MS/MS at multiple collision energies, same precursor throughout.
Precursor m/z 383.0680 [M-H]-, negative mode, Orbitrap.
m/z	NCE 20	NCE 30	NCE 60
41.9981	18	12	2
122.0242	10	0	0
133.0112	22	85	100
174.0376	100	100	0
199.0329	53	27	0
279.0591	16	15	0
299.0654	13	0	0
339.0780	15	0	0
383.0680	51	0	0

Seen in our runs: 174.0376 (C7H6F2NO2-) tops the low-energy scan, 133.0112 (C5H3F2O2-) tops the high-energy scan.
Question: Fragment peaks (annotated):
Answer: 339.0780 C16H14F3N2OS-; 174.0376 C7H6F2NO2-; 133.0112 C5H3F2O2-; 122.0242 C6H4NO2-; 41.9981 CNO-
Question: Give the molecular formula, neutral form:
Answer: C17H15F3N2O3S
Question: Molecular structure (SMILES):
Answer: Cc1nc(-c2ccccc2)c(C(=O)N2CC(C(=O)O)C(C(F)(F)F)C2)s1
